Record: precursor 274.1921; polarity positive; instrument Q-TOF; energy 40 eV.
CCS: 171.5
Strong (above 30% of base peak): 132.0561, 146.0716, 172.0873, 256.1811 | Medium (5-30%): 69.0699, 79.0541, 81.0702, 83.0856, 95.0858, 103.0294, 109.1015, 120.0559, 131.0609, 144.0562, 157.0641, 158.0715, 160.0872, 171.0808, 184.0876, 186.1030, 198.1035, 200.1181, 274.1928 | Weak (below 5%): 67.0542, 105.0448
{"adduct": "[M+H]+", "neutral_mass": "273.1841", "formula": "C16H23N3O", "fragments": "256.1811 C16H22N3+, 146.0716 C8H8N3+, 132.0561 C7H6N3+", "neutral_losses": "H2O (water) to 256.1811", "rdbe": "7", "smiles": "C1(CO)CC(C(C)(C)C)CCN1c1ccc(C#N)cn1"}
